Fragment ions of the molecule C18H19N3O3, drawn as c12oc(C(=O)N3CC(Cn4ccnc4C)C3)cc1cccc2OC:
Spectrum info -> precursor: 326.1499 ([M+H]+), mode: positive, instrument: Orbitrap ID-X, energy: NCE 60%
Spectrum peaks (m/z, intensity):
Product m/z    Int. [%]         Ion
-----------------------------------
   175.0390         100    C10H7O3+
   147.0442           5     C9H7O2+
   135.0438           6     C8H7O2+
   123.0914          25    C7H11N2+
   121.0759           5     C7H9N2+
   119.0489          36      C8H7O+
   117.0332          18      C8H5O+
    95.0600           7     C5H7N2+
    94.0647           6      C6H8N+
    91.0539           6       C7H7+
    89.0382          11       C7H5+
    83.0600          14     C4H7N2+
    82.0647           6      C5H8N+
